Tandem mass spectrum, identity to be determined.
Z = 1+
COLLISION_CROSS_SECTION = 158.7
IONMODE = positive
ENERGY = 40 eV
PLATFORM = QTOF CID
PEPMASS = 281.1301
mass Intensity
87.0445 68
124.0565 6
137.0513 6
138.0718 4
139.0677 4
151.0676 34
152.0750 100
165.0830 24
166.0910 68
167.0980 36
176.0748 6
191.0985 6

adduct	[M+H]+
formula	C14H17FN2O3
groups	amide; aniline nitrogen; benzene ring; aryl fluoride
smiles	CN1CCN(C(=O)C2COCCO2)c2cc(F)ccc21
